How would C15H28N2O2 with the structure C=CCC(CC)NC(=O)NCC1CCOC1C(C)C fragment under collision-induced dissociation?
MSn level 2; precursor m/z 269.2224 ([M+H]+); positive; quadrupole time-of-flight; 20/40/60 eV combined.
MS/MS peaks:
# medium, 5-30%
269.223 / 127.113 / 126.129 / 100.113 / 83.086 / 81.071
# large, above 30% of base peak
144.139 / 109.102
Ion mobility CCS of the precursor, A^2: 166.3
